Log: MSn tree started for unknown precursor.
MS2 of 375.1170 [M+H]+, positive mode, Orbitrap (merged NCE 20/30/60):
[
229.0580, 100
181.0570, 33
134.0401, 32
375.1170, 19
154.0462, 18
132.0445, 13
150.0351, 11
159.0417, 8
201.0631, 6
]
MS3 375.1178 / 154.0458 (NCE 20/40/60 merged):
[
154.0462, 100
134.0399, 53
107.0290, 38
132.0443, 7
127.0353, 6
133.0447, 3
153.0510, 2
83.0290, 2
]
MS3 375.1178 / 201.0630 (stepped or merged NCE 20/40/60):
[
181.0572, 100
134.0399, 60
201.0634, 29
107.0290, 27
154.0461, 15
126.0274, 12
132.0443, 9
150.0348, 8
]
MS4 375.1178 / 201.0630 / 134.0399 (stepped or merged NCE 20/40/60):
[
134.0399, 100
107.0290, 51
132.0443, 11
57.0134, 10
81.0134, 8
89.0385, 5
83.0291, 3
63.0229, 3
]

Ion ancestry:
C17H14F3N6O+, minus C9H8FN5O gives C8H6F2N+
C17H14F3N6O+, minus C8H6N4O gives C9H8F3N2+, minus CH3F2N gives C8H5FN+
{"formula": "C17H13F3N6O", "smiles": "O=C(Cn1nnc(-c2ccccc2)n1)NN=Cc1ccccc1C(F)(F)F", "name": "2-(5-phenyl-2H-tetraazol-2-yl)-N'-[2-(trifluoromethyl)benzylidene]acetohydrazide"}
